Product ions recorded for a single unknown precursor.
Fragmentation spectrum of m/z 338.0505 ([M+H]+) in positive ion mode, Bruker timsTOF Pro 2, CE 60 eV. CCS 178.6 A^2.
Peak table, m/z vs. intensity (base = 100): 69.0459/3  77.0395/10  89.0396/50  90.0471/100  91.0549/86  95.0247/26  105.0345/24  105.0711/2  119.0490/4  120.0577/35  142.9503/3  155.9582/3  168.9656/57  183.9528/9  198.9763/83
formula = C14H16BrN3O2
smiles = CCn1nccc1C(=O)NCc1cc(Br)cc(OC)c1
